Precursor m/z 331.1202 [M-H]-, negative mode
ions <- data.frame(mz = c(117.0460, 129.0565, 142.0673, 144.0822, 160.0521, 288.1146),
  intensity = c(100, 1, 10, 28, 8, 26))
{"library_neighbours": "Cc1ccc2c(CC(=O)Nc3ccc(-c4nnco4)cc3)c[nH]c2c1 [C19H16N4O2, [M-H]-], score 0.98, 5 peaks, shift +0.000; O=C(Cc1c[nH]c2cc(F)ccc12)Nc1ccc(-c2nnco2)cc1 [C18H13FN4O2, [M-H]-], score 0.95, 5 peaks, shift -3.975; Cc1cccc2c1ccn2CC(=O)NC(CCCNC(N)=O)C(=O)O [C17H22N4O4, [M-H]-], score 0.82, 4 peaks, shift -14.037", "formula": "C19H16N4O2", "precursor_ion": "C19H15N4O2-", "smiles": "Cc1cccc2[nH]cc(CC(=O)Nc3ccc(-c4nnco4)cc3)c12", "instrument": "Bruker timsTOF Pro 2", "collision_energy": "40 eV", "ccs": "194.8"}
